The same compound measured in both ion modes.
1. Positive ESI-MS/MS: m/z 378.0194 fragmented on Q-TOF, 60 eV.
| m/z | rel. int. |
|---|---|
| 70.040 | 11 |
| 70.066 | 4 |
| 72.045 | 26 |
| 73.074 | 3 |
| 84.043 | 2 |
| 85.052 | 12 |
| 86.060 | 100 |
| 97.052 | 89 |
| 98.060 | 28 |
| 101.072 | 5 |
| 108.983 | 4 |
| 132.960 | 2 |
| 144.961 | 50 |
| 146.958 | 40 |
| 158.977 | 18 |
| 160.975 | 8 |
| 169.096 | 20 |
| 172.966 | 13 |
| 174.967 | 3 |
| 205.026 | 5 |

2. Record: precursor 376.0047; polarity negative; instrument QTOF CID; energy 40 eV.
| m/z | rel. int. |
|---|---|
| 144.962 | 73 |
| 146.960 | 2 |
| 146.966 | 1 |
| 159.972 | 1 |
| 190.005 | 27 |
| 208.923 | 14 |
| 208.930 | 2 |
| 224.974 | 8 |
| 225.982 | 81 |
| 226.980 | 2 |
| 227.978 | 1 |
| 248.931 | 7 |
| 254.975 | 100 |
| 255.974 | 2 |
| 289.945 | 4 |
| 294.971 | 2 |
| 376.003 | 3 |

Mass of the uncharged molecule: 377.0121 from 378.0194 as [M+H]+; 377.0120 from 376.0047 as [M-H]-.
Formula: C12H13Cl2N5O3S
Fragments: from the [M-H]- precursor, 254.975 C8H4ClN4O2S-; 208.923 C6H3Cl2O2S-; 144.962 C6H3Cl2-
Smiles: CN(C)C(=O)Cn1cnc(NS(=O)(=O)c2cc(Cl)ccc2Cl)n1
